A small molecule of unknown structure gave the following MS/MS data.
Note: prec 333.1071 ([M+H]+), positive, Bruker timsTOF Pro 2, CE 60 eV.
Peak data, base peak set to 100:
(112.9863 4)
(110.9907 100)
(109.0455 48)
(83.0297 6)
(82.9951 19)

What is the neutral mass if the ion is [M+H]+? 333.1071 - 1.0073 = 332.0998 Da.
Mass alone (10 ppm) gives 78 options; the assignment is C17H17FN2O2S, error +1.0 ppm, RDBE 10.
What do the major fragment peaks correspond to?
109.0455 C7H6F+, loss of C10H12N2O2S; fluorobenzyl
82.9951 C4H3S+, loss of C13H15FN2O2
For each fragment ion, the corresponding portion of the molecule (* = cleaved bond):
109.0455 *Cc1ccccc1F
82.9951 *c1ccsc1
Hence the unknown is O=C(Cc1ccccc1F)N1CCN(C(=O)c2ccsc2)CC1, corresponding to C17H17FN2O2S.
